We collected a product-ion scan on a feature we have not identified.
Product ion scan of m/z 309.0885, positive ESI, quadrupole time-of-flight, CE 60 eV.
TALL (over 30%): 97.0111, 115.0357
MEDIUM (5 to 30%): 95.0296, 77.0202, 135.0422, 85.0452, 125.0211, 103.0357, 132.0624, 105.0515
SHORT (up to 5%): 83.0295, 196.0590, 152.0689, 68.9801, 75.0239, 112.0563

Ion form [M+H]+; neutral M computed as 309.0885 - 1.0073 = 308.0812.
formula_candidates=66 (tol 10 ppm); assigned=C12H15F3N2O2S; error=+1.9 ppm; rdbe=5
Formulas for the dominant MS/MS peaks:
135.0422 C6H6F3+, loss of C6H10N2O2S
132.0624 C6H8F2N+, loss of C6H8FNO2S
125.0211 C4H4F3O+, loss of C8H12N2OS
115.0357 C6H5F2+, loss of C6H11FN2O2S
103.0357 C5H5F2+, loss of C7H11FN2O2S
97.0111 C5H5S+, loss of C7H11F3N2O2
77.0202 C3H3F2+, loss of C9H13FN2O2S
Taken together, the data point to O=C(NCc1cccs1)N1CCC(O)(C(F)(F)F)CC1 (C12H15F3N2O2S).
